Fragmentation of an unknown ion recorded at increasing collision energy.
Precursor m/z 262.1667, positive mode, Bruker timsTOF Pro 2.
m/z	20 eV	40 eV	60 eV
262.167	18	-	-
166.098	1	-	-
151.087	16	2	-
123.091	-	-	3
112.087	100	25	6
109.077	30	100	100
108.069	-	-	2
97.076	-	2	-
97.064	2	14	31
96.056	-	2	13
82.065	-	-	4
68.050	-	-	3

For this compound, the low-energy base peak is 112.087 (C5H10N3+) and the high-energy base peak is 109.077 (C6H9N2+).
Question: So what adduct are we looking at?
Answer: [M+H]+
Question: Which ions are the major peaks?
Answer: 151.087 C8H11N2O+; 112.087 C5H10N3+; 109.077 C6H9N2+; 96.056 C4H6N3+
Question: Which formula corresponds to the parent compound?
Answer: C13H19N5O
Question: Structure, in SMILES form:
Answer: Cc1c(CCC(=O)N(C)c2ccn(C)n2)cnn1C
